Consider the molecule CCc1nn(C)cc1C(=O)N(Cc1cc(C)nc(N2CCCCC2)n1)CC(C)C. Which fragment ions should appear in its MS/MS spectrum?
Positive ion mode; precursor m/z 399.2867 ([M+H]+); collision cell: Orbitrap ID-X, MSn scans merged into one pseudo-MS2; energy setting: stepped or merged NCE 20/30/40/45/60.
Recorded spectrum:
High, > 30 %: 95.0604 [C5H7N2+] 205.1449 [C11H17N4+] 219.1605 [C12H19N4+]. Mid, 5–30 %: 92.0494 [C6H6N+] 109.0761 [C6H9N2+] 137.0708 [C7H9N2O+] 149.0821 192.1495 [C11H18N3+] 203.1292 [C11H15N4+] 262.2152. Low, ≤ 5 %: 78.0338 [C5H4N+] 105.0447 [C6H5N2+] 111.0917 [C6H11N2+] 122.0713 [C6H8N3+] 137.0822 217.1450 [C12H17N4+].
